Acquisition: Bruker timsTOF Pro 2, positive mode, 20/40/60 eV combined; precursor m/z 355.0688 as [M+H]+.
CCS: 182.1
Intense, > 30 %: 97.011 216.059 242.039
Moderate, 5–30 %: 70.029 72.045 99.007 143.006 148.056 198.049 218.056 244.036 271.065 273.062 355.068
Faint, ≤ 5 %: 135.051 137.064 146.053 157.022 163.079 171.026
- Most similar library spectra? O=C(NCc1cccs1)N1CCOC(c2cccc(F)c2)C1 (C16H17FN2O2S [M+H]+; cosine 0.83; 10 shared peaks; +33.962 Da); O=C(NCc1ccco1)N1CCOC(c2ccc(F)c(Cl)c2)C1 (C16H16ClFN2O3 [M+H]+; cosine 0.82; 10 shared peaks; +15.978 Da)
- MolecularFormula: C16H16ClFN2O2S
- Note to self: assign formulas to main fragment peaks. 242.039 C11H10ClFNO2+; 216.059 C10H12ClFNO+; 97.011 C5H5S+; 72.045 C3H6NO+; 70.029 C3H4NO+
- Predicted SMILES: s1cccc1CNC(=O)N1CCOC(c2ccc(F)c(Cl)c2)C1
